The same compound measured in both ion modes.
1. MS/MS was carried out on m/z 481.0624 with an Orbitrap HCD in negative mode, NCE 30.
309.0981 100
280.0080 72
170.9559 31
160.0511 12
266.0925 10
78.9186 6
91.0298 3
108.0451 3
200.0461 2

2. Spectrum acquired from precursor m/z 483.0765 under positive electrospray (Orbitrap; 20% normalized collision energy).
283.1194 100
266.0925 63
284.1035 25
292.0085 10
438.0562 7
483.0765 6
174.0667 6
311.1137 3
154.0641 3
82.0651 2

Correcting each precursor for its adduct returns 482.0697 from 481.0624 as [M-H]-; 482.0692 from 483.0765 as [M+H]+.
{"formula": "C21H19BrN6O3", "fragments": "from the [M+H]+ precursor, 438.0562 C20H17BrN5O2+, 292.0085 C12H11BrN3O+, 283.1194 C15H15N4O2+, 266.0925 C15H12N3O2+, 174.0667 C9H8N3O+", "smiles": "NC(=O)c1nn(CC(=O)N2C(C(=O)Nc3cccc(Br)n3)CC3CC32)c2ccccc12", "name": "Complement factor D-IN-1"}
